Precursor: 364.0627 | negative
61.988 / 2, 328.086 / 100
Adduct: [M+Cl]-
Formula: C17H16ClN3O2
Fragments: 328.086 C17H15ClN3O2-
Neutral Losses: ClH (hydrogen chloride) to 328.086
Smiles: CCCCC(=O)Nc1ccc(-c2nc3ncccc3o2)c(Cl)c1
Instrument: Orbitrap ID-X
Collision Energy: NCE 15%
